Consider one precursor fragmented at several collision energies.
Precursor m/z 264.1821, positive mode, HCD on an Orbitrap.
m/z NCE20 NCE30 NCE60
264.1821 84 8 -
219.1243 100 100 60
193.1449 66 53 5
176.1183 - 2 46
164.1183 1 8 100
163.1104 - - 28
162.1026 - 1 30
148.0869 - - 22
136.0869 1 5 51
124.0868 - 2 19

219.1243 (C11H15N4O+) is most intense at low collision energy but is overtaken by 164.1183 (C9H14N3+) at high collision energy.
{"adduct": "[M+H]+", "formula": "C13H21N5O", "smiles": "CCNC(=O)N1CCCC(c2nnc3n2CCC3)C1"}
